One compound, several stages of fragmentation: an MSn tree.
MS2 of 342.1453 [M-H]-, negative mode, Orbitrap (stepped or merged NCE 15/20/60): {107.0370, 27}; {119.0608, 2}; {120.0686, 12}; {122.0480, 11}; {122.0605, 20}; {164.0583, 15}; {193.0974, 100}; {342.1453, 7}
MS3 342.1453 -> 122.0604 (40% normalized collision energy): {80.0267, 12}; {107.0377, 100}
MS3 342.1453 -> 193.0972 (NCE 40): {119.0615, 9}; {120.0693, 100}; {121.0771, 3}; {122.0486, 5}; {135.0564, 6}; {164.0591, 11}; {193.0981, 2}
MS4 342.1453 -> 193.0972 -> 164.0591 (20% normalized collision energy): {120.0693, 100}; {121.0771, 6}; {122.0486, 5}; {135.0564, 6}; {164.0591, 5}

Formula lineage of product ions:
C18H20N3O4- -(C11H12N2O3)-> C7H8NO-
C18H20N3O4- -(C8H7NO2)-> C10H13N2O2- -(C2H5)-> C8H8N2O2-
1. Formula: C18H21N3O4
2. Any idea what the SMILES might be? CCOC(=O)c1cc(NC(=O)Nc2cccc(OC)c2)c(C)nc1C
